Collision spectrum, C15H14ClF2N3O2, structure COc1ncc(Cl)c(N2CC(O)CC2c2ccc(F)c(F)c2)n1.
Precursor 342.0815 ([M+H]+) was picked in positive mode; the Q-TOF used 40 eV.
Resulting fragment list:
ion 117.022: 5
ion 143.002: 19
ion 144.009: 11
ion 145.017: 29
ion 145.046: 8
ion 158.013: 5
ion 160.028: 24
ion 164.044: 26
ion 170.012: 8
ion 173.036: 38
ion 182.011: 4
ion 184.028: 11
ion 202.039: 100
ion 204.062: 6
ion 205.070: 4
ion 231.075: 5
ion 288.095: 6
ion 297.061: 7
ion 324.072: 17
CCS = 171.0
